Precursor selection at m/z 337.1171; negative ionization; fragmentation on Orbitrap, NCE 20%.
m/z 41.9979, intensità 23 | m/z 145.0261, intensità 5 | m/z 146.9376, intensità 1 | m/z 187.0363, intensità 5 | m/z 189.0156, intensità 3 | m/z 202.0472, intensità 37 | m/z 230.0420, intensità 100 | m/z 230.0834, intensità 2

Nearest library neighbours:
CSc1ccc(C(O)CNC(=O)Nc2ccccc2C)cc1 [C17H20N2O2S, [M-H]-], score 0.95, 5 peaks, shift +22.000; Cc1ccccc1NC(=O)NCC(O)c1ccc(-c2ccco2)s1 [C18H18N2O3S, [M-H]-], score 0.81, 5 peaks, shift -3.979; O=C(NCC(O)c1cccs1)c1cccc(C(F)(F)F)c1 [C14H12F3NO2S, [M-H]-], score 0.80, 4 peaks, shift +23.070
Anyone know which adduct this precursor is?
[M-H]-
Which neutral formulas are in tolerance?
C17H17F3N2O2 (+0.5 ppm), C18H21F2O2P (-1.0 ppm), C15H14N8O2 (+1.2 ppm), C16H28Cl2OS (+1.7 ppm), C15H22F3O3P (-4.4 ppm); 36 CHNOPSFCl formulas within 5 ppm
State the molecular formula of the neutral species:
C17H17F3N2O2
Substructure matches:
alcohol; urea; benzene ring; trifluoromethyl
Tentative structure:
Cc1ccc(NC(=O)NCC(O)c2ccc(C(F)(F)F)cc2)cc1
